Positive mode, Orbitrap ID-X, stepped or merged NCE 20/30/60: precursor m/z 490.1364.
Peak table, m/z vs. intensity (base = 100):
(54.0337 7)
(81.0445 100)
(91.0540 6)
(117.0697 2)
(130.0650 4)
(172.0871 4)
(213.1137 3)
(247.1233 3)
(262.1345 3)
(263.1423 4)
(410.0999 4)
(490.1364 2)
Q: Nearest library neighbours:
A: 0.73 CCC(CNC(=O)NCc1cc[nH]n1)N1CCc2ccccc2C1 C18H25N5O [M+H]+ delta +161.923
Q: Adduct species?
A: [M+H]+
Q: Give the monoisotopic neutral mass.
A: 489.1293
Q: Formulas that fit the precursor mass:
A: C25H23N5O2S2 (-0.4 ppm), C16H21ClFN9O6 (+0.8 ppm), C23H17F2N9S (-0.9 ppm), C11H24ClF4N9O4S (-1.1 ppm); 189 CHNOPSFCl formulas within 5 ppm
Q: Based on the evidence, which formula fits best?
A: C25H23N5O2S2
Q: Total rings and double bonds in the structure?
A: 17
Q: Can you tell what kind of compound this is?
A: 1,4-benzodiazepines
Q: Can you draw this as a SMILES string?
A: N#Cc1ccc2c(c1)CN(S(=O)(=O)c1cccs1)C(Cc1ccccc1)CN2Cc1cnc[nH]1
